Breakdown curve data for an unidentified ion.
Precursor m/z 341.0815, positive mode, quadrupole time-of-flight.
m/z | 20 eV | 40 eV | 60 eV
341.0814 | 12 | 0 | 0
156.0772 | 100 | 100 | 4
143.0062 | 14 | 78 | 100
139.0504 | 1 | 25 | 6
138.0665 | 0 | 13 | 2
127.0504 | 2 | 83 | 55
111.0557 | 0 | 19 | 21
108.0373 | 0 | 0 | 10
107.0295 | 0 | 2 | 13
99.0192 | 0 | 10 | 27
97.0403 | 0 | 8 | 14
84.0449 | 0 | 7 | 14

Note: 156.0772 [C6H10N3O2+] is the top peak at low CE, replaced by 143.0062 [C7H5ClF+] once the energy is high.
adduct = [M+H]+
fragments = 156.0772 C6H10N3O2+, 143.0062 C7H5ClF+, 139.0504 C6H7N2O2+, 138.0665 C6H8N3O+, 127.0504 C5H7N2O2+, 111.0557 C5H7N2O+, 108.0373 C7H5F+, 107.0295 C7H4F+
formula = C14H14ClFN4O3
smiles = N1C(=O)NC2(CCN(C(=O)NCc3c(F)cccc3Cl)C2)C1=O
name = N-[(2-chloro-6-fluorophenyl)methyl]-2,4-dioxo-1,3,7-triazaspiro[4.4]nonane-7-carboxamide
